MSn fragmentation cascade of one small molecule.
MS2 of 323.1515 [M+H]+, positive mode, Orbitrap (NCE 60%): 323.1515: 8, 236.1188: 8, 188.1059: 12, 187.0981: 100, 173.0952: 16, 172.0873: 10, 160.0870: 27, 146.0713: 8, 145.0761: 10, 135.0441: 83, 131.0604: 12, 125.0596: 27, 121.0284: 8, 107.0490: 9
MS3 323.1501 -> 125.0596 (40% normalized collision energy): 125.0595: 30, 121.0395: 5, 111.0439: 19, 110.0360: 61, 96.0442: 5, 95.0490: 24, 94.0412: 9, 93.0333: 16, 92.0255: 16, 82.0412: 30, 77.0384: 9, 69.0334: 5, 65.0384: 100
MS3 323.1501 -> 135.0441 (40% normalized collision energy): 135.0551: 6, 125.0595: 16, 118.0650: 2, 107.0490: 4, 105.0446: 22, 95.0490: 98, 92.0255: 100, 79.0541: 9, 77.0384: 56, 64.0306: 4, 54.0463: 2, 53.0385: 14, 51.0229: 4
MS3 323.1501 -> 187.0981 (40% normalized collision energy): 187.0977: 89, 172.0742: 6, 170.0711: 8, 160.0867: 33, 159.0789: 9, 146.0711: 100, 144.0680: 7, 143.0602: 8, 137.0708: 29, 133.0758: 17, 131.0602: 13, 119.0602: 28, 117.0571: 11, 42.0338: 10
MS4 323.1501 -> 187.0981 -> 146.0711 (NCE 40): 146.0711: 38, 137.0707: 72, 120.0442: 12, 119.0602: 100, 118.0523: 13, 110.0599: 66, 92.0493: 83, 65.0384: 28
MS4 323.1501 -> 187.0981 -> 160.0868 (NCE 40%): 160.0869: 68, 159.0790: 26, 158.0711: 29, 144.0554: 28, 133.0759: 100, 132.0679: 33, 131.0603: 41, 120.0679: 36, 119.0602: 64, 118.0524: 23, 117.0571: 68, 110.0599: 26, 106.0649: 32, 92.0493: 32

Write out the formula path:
C18H19N4O2+ -(C10H12N4)-> C8H7O2+
C18H19N4O2+ -(C8H8O2)-> C10H11N4+ -(C2H3N)-> C8H8N3+
C18H19N4O2+ -(C8H8O2)-> C10H11N4+ -(CHN)-> C9H10N3+
1. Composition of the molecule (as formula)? C18H18N4O2
2. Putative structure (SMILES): COc1cccc(C(=O)NCc2ccnc(-c3cnn(C)c3)c2)c1
